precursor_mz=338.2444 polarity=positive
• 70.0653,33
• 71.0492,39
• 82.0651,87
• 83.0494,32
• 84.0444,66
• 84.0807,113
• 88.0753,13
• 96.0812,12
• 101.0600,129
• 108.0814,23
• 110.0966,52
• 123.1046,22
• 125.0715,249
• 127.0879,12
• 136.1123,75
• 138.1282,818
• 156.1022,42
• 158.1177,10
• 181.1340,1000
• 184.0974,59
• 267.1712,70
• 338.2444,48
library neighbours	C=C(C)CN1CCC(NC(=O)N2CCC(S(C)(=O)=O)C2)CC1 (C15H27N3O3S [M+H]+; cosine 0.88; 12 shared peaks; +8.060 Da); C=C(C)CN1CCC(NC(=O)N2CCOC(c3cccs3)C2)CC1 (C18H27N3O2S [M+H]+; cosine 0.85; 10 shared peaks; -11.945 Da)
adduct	[M+H]+
formula	C18H31N3O3
smiles	C=C(C)CN1CCC(NC(=O)N2CC(C)OC3(CCOC3)C2)CC1
instrument	Bruker timsTOF Pro 2
collision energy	40 eV
ccs	184.7
